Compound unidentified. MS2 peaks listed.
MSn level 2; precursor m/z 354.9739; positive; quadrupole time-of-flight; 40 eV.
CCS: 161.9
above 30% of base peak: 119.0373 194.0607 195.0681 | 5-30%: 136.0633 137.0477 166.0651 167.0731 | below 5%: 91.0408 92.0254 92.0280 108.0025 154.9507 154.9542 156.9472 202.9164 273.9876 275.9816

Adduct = [M+H]+
Fragments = 136.0633 C7H8N2O+, 119.0373 C7H5NO+
Formula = C13H11BrN2O3S
Smiles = NC(=O)c1ccccc1NS(=O)(=O)c1ccccc1Br
Name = 2-(2-bromobenzenesulfonamido)benzamide
